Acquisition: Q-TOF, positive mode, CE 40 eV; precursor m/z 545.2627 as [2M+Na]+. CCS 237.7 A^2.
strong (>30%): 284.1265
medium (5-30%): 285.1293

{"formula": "C15H19NO3"}
